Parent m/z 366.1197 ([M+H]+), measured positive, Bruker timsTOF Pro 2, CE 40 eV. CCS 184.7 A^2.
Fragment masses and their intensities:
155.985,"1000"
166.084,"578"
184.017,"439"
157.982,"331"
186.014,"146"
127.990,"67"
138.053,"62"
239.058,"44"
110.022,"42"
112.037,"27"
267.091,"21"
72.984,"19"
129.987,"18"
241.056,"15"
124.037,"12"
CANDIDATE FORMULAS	C8H19ClF3N9S (-0.1 ppm), C15H19ClF3N3O2 (+1.7 ppm), C16H20N3O5P (-4.5 ppm), C12H23ClF3N3O2S (-7.5 ppm), C13H27Cl2FNO3P (+9.5 ppm); 102 CHNOPSFCl formulas within 10 ppm
FORMULA	C15H19ClF3N3O2
FRAGMENTS	184.017 C8H7ClNO2+, 166.084 C7H11F3N+, 155.985 C6H3ClNO2+, 138.053 C5H7F3N+, 127.990 C5H3ClNO+
SMILES	CCOc1ncc(C(=O)NC2CCCN(CC(F)(F)F)C2)cc1Cl
NAME	5-chloro-6-ethoxy-N-[1-(2,2,2-trifluoroethyl)piperidin-3-yl]pyridine-3-carboxamide
